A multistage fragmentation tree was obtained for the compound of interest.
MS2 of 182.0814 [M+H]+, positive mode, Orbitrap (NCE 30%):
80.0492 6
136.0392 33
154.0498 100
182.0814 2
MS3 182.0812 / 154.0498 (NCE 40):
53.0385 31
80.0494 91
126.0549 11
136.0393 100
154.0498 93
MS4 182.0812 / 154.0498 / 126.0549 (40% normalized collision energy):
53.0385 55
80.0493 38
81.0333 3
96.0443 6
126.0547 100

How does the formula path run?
C9H12NO3+, minus C2H4 gives C7H8NO3+, minus CO gives C6H8NO2+
Composition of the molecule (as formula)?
C9H11NO3
Candidate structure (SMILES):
c1(C)ccnc(OCC)c1C(=O)O
